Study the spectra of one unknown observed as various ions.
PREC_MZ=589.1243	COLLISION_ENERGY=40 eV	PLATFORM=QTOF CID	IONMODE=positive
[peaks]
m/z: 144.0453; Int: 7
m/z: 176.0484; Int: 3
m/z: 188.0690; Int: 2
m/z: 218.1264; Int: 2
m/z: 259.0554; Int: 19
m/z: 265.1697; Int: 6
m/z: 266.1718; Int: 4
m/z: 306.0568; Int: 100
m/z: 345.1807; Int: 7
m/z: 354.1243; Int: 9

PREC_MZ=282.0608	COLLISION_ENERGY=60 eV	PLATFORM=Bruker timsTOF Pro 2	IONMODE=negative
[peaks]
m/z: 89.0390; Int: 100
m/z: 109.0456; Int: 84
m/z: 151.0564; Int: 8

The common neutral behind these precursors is 283.0675 from 589.1243 as [2M+Na]+, 283.0681 from 282.0608 as [M-H]-.
1. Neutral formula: C13H14FNO3S
2. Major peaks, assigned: from the [2M+Na]+ precursor, 306.0568 C13H14FNNaO3S+
3. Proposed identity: 3-(3-fluoro-4-methylbenzamido)thiolane-3-carboxylic acid
4. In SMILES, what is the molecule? Cc1ccc(C(=O)NC2(C(=O)O)CCSC2)cc1F
